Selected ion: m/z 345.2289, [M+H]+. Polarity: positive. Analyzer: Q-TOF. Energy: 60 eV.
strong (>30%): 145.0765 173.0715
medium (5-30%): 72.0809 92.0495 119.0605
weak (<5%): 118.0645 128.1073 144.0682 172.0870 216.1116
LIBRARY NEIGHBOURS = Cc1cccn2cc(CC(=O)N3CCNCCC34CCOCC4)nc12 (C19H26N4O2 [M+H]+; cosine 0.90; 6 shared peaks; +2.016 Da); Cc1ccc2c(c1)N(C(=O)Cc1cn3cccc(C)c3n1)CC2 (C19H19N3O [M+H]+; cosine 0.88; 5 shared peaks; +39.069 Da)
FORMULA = C19H28N4O2
SMILES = C(C1CCCO1)N(CCN(C)C)C(=O)Cc1cn2cccc(C)c2n1
NAME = N-[2-(dimethylamino)ethyl]-2-{8-methylimidazo[1,2-a]pyridin-2-yl}-N-[(oxolan-2-yl)methyl]acetamide
